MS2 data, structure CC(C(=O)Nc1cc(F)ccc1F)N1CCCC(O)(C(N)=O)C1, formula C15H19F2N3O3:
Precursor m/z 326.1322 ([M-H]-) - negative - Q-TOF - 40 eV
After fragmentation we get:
88.0194;2 <C6H2N->, 108.0259;7 <C6H3FN->, 124.0766;5 <C7H10NO->, 126.0355;6, 128.0314;100 <C6H4F2N->, 136.0205;14 <C7H3FNO->, 164.0510;2, 197.0931;4 <C9H13N2O3->
Ion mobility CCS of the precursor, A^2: 170.7
